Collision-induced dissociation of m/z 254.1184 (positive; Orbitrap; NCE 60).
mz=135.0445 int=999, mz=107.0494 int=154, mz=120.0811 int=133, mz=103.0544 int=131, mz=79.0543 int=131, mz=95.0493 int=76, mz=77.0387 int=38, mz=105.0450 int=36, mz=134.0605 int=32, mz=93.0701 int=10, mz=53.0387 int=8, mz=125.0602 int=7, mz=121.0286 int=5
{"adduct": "[M+H]+", "neutral_mass": "253.1103", "candidate_formulas": "C9H15N7S (+0.6 ppm), C13H16FNO3 (-1.2 ppm), C16H15NO2 (+3.3 ppm), C6H13F2N7O2 (+4.9 ppm); 9 CHNOPSFCl formulas within 5 ppm", "formula": "C16H15NO2", "fragments": "135.0445 C8H7O2+, 134.0605 C8H8NO+, 120.0811 C8H10N+, 107.0494 C7H7O+, 103.0544 C8H7+, 95.0493 C6H7O+, 79.0543 C6H7+, 77.0387 C6H5+", "diagnostic_ions": "77.0387 = phenyl", "rdbe": "10", "smiles": "Cc1ccc(C2=NC(c3ccccc3)CO2)c(O)c1"}
